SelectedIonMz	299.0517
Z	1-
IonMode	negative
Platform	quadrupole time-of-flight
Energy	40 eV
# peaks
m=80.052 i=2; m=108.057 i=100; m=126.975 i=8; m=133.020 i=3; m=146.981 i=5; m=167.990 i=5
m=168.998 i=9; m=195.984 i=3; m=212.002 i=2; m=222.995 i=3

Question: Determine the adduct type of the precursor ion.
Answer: [M-H]-
Question: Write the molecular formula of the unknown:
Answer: C12H11ClF2N4O
Question: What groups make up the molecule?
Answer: amide; benzene ring; aryl fluoride; aryl chloride
Question: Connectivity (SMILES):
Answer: CC(C)(NC(=O)c1cc(F)c(Cl)cc1F)c1nnc[nH]1
